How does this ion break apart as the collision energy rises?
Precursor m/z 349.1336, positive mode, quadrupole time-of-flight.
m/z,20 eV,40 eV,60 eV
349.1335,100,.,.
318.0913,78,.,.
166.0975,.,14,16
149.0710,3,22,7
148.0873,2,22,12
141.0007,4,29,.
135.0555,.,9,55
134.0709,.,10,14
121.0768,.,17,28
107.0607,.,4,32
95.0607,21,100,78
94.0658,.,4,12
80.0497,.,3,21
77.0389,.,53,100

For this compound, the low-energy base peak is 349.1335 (C16H21N4O3S+) and the high-energy base peak is 77.0389 (C6H5+).
Q: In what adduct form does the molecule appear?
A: [M+H]+
Q: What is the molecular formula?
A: C16H20N4O3S
Q: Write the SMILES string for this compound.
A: O=S(=O)(c1ccccc1)N1CC(C(=O)NC)C(c2cnn(C)c2)C1
